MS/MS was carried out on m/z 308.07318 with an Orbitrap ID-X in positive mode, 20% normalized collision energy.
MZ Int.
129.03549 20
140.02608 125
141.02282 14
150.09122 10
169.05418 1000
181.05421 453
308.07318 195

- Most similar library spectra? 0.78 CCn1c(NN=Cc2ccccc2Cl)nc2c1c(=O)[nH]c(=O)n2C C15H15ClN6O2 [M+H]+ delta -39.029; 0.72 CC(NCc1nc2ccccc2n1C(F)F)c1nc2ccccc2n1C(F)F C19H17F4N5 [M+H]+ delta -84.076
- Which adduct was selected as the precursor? [M+H]+
- What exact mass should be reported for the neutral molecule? 307.0658
- What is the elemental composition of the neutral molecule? C13H14ClN5S
- Annotated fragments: 181.05421 C7H9N4S+; 169.05418 C6H9N4S+; 140.02608 C7H7ClN+
- Any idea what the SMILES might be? CCn1c(CNc2ccc(Cl)cc2)nnc1SCC#N
